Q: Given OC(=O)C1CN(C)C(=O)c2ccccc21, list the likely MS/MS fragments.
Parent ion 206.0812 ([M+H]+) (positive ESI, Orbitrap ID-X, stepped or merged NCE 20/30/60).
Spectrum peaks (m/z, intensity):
**dominant (30-100%)** 44.0494 [C2H6N+] 160.0757 [C10H10NO+] 206.0811 [C11H12NO3+]
**intermediate (5-30%)** 79.0539 [C6H7+] 91.0540 [C7H7+] 103.0540 [C8H7+] 119.0490 [C8H7O+]
**minor (0-5%)** 89.0383 [C7H5+]
